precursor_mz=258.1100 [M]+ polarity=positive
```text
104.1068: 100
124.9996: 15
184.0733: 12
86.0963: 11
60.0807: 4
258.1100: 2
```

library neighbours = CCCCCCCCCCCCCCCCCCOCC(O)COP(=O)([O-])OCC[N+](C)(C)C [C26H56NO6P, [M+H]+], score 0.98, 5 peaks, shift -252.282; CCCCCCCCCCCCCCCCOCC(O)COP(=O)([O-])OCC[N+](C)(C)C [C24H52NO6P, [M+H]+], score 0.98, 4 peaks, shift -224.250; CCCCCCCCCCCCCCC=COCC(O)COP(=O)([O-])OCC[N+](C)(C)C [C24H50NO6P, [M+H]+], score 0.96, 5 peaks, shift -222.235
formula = C8H21NO6P+
diagnostic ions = 184.0733 = phosphocholine head group, 104.1068 = choline, 60.0807 = protonated trimethylamine
class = Lipids and lipid-like molecules > Glycerophospholipids > Glycerophosphocholines
np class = Fatty acids / Glycerophospholipids
groups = alcohol; quaternary ammonium; phosphate
smiles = C[N+](C)(C)CCOP(=O)(O)OCC(O)CO
name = Choline Alfoscerate
instrument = Orbitrap ID-X
collision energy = NCE 30%
